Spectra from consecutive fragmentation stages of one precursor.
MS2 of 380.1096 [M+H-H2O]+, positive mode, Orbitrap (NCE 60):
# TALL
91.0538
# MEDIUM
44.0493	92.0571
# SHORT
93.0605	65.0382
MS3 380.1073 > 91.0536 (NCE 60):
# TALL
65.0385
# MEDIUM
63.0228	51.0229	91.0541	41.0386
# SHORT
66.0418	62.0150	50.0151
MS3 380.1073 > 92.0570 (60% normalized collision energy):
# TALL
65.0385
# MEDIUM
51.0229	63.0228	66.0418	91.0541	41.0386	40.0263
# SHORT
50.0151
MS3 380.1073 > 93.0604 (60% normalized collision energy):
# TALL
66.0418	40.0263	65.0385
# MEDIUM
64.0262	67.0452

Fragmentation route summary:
C17H22N3O3S2+ -(C10H15N3O3S2)-> C7H7+
Formula	C17H23N3O4S2
Smiles	CCS(=O)(=O)c1nnc(NC(=O)C(C)Oc2cc(C)ccc2C(C)C)s1
